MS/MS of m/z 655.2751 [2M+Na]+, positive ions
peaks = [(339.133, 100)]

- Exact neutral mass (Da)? 316.1423
- What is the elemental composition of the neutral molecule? C17H20N2O4
- Calculate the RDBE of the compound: 9
- MS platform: Bruker timsTOF Pro 2
- Which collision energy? stepped 20/40/60 eV
- Collision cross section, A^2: 246.2
